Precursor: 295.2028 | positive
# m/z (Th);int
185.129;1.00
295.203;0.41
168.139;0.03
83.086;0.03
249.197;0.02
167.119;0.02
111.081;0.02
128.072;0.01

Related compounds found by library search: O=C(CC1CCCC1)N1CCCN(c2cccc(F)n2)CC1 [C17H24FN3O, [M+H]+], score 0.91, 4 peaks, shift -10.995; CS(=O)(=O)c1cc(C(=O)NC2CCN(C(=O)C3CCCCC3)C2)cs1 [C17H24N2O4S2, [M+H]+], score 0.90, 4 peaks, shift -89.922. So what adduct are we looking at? [M+H]+. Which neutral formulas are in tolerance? C14H31O4P (-1.6 ppm), C16H26N2O3 (+4.0 ppm), C14H23FN6 (-4.4 ppm), C9H23FN8O2 (+9.3 ppm); 15 CHNOPSFCl formulas within 10 ppm. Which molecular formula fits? C16H26N2O3. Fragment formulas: 185.129 C9H17N2O2+; 168.139 C10H18NO+. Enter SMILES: C1(=O)OCCC1N1CCCN(C(=O)CC2CCCC2)CC1. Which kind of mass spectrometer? Bruker timsTOF Pro 2. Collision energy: 20 eV. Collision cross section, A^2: 168.8.
